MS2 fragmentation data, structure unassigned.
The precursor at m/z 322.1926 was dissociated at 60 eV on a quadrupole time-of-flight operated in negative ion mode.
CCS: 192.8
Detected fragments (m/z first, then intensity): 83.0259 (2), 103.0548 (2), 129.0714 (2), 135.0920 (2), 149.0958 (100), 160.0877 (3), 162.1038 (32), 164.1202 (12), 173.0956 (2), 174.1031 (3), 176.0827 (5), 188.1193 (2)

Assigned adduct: [M-H]-. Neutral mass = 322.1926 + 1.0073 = 323.1999 Da.
10 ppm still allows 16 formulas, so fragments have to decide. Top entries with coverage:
C20H25N3O +0.4 ppm, 100%
C17H26FN3O2 -3.2 ppm, 100%
C18H30NO2P -4.8 ppm, 99%
C13H22FN9 +5.1 ppm, 99%
C19H30ClNO -5.3 ppm, 97%
Equally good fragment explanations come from C20H25N3O and C17H26FN3O2. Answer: C20H25N3O, with +0.4 ppm error and RDBE 10.
Key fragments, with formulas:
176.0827 C9H10N3O-, loss of C11H14
174.1031 C10H12N3-, loss of C10H12O
164.1202 C9H14N3-, loss of C11H10O
162.1038 C9H12N3-, loss of C11H12O
Solution: N-(3-cyclopentyl-1-methyl-1H-pyrazol-5-yl)-2-[(1S,2R)-2-phenylcyclopropyl]acetamide (C20H25N3O), SMILES Cn1nc(C2CCCC2)cc1NC(=O)CC1CC1c1ccccc1.
